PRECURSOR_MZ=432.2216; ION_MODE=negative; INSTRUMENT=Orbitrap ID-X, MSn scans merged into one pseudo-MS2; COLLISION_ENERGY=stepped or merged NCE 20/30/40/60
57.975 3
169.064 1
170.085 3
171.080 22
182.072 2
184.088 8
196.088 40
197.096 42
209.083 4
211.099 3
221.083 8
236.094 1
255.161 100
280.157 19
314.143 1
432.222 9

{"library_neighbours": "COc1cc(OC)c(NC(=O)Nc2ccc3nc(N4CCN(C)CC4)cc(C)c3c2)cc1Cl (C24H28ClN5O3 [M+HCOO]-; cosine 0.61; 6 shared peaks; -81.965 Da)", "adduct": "[M-H]-", "formula": "C25H31N5S", "smiles": "c1(N2CCN(C)CC2)cc(C)c2cc(NC(=S)NCCc3cccc(C)c3)ccc2n1", "name": "3-[4-METHYL-2-(4-METHYLPIPERAZIN-1-YL)QUINOLIN-6-YL]-1-[2-(3-METHYLPHENYL)ETHYL]THIOUREA"}
